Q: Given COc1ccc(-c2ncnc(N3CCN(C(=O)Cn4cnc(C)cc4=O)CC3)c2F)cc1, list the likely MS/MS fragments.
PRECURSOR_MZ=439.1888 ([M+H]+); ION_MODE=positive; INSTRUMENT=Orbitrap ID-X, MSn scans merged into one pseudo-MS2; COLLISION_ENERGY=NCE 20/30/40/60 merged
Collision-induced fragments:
[55.018,703]
[66.034,37]
[67.018,242]
[93.045,32]
[95.060,34]
[111.055,116]
[123.055,390]
[141.066,248]
[151.050,999]
[203.085,88]
[205.077,50]
[220.088,29]
[231.080,46]
[246.104,189]
[289.146,721]
[439.188,555]
